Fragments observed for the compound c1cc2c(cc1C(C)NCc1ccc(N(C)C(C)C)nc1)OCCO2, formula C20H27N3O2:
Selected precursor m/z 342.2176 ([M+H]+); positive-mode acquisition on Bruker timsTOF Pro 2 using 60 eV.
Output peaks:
178.088,22 <C10H12NO2+>
163.077,25 <C10H11O2+>
137.061,20 <C8H9O2+>
136.087,18 <C7H10N3+>
123.092,100 <C7H11N2+>
121.077,30 <C7H9N2+>
109.077,54 <C6H9N2+>
108.069,16 <C6H8N2+>
107.061,24 <C6H7N2+>
94.066,20 <C6H8N+>
94.053,11
92.050,61 <C6H6N+>
91.055,15 <C7H7+>
82.066,75
68.050,22
67.042,12
Collision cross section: 178.2
